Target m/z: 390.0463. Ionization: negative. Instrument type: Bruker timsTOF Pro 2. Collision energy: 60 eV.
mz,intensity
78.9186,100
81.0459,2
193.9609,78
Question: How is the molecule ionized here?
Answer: [M-H]-
Question: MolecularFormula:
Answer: C17H18BrN3O3
Question: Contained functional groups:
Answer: carboxylic acid, amide, benzene ring, pyrrolidine, pyrazole, aryl bromide
Question: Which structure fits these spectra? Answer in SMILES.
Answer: Cc1cc(C(=O)N2CCC(C)(C(=O)O)C2)nn1-c1ccc(Br)cc1
Question: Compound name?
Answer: 1-[1-(4-bromophenyl)-5-methyl-1H-pyrazole-3-carbonyl]-3-methylpyrrolidine-3-carboxylic acid
